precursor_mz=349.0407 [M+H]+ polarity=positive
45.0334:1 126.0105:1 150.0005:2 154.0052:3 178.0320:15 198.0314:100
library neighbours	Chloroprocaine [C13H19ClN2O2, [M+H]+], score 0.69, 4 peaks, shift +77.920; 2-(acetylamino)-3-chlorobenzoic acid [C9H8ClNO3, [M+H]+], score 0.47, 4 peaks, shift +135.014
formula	C16H13ClN2O3S
fragments	198.0314 C9H9ClNO2+, 178.0320 C9H8NOS+
rdbe	11
smiles	O=C(Nc1ccc(Cl)cc1)OCCSc1nc2ccccc2o1
instrument	Orbitrap ID-X
collision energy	NCE 30
